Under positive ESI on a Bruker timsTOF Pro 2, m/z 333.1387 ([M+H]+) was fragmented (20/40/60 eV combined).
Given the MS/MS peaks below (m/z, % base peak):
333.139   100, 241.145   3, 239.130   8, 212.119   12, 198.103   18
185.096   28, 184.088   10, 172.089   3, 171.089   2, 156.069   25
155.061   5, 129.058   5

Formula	C16H20N4O2S
Smiles	CCS(=O)(=O)N1CCN(c2ccnc(-c3ccccc3)n2)CC1
